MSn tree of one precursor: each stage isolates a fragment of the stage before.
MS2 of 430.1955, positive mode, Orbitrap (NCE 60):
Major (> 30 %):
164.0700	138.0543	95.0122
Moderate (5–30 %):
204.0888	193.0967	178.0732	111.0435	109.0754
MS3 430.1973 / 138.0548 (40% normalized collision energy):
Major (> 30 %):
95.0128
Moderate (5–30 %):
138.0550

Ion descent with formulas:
C22H28N3O6+, minus C15H20N2O4 gives C7H8NO2+
adduct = [M+H]+
formula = C22H27N3O6
smiles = O=C(COc1coc(CN2CCN(C(=O)c3ccco3)CC2)cc1=O)N1CCCCC1
